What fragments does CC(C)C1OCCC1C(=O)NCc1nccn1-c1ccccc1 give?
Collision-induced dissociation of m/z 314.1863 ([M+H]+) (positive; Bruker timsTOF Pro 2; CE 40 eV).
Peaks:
mass/charge	Relative intensity	assignment
69.0345	3	C4H5O+
103.0550	3	C8H7+
130.0657	9
145.0768	3	C9H9N2+
156.0690	5	C10H8N2+
157.0769	100	C10H9N2+
